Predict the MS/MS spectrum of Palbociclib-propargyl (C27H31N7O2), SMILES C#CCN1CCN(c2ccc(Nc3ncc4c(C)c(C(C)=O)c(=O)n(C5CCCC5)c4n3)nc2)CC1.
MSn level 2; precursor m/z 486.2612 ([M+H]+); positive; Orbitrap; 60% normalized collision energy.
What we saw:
Intense: m/z 323.1254 [C16H15N6O2+] / 94.0647 [C6H8N+] / 337.1407 [C17H17N6O2+] / 121.0756 [C7H9N2+] / 67.0538 [C5H7+] / 56.0492 [C3H6N+]
Moderate: m/z 378.1678 [C19H20N7O2+] / 418.1987 [C22H24N7O2+] / 200.1180 [C12H14N3+] / 305.1146 [C16H13N6O+] / 201.0768 [C10H9N4O+] / 65.0382 [C5H5+] / 319.1300 [C17H15N6O+] / 70.0648 [C4H8N+] / 219.0879 [C10H11N4O2+] / 82.0647 [C5H8N+]
